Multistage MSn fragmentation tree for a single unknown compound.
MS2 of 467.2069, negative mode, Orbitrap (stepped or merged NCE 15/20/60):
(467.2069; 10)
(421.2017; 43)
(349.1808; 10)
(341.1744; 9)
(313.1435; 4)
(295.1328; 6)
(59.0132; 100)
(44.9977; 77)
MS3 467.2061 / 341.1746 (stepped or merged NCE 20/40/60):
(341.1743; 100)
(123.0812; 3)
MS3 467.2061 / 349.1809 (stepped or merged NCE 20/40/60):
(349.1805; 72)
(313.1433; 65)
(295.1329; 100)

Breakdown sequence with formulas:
C24H32FO8-, minus C3H7FO4 gives C21H25O4-
C24H32FO8-, minus CH7FO5 gives C23H25O3-
{"adduct": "[M+HCOO]-", "formula": "C23H31FO6", "class": "Pregnane steroids", "smiles": "CC(=O)OCC(=O)C1(O)CCC2C3CCC4=CC(=O)CCC4(C)C3(F)C(O)CC21C", "name": "Fludrocortisone acetate"}
